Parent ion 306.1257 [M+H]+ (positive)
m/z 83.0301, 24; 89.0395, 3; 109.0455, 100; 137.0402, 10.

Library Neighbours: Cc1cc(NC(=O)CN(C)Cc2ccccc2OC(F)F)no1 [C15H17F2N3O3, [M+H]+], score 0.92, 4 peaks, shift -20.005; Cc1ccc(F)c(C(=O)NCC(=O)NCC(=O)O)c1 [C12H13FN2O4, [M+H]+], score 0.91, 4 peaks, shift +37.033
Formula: C15H16FN3O3
Precursor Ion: C15H17FN3O3+
Fragments: 137.0402 C8H6FO+; 109.0455 C7H6F+
Diagnostic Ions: 109.0455 = fluorobenzyl
Smiles: Cc1c(F)cccc1C(=O)N1CCC(c2n[nH]c(=O)o2)CC1
Instrument: Bruker timsTOF Pro 2
Collision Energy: 60 eV
Ccs: 172.7
